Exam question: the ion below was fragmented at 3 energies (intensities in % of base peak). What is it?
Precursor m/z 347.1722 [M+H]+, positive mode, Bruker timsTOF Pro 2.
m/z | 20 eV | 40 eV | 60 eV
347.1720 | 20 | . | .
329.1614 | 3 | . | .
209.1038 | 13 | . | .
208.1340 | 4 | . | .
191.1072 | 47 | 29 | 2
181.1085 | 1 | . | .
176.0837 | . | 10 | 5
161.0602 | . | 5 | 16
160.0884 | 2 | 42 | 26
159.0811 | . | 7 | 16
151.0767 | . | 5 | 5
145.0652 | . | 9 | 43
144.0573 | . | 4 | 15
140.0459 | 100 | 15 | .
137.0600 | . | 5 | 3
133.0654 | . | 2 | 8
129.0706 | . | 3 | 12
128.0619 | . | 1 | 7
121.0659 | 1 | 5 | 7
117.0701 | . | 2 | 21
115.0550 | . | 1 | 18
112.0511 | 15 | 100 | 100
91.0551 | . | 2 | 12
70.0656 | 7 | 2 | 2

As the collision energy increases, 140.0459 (C5H6N3O2+) gives way to 112.0511 (C4H6N3O+) as the dominant ion.
Neutral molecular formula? C17H22N4O4. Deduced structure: COc1ccc(C2CCCN2C(=O)Cn2cnn(C)c2=O)cc1OC.
